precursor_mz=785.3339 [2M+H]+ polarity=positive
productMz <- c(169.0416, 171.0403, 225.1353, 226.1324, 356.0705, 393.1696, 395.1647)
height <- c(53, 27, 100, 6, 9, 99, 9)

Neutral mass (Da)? 392.1615
What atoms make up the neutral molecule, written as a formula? C19H25ClN4O3
Identify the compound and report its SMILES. COc1ccc(C(C)NC2CCN(c3cc(=O)n(C)c(=O)n3C)C2)c(Cl)c1
Which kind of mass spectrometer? Bruker timsTOF Pro 2
Collision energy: stepped 20/40/60 eV
CCS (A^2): 259.1
